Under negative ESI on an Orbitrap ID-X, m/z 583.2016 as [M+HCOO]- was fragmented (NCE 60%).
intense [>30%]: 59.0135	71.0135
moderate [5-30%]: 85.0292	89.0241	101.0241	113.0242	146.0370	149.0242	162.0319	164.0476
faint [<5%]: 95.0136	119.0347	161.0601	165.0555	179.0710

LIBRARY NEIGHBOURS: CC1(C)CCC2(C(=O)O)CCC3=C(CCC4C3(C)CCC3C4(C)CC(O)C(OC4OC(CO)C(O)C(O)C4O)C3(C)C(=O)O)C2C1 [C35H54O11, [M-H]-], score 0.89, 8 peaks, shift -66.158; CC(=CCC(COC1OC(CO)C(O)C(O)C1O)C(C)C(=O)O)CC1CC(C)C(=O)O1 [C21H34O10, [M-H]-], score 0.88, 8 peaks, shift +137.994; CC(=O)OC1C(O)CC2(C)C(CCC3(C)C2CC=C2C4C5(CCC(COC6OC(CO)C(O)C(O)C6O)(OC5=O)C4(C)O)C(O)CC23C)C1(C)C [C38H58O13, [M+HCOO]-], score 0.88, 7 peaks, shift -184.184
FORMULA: C26H34O12
RDBE: 10
CLASS: Organooxygen compounds / Carbohydrates and carbohydrate conjugates
GROUPS: phenol, alcohol, methoxy, glycoside, benzene ring
SMILES: O(C)c1cc(C=CCO)ccc1OC(CO)C(OC1OC(CO)C(O)C(O)C1O)c1ccc(OC)c(O)c1
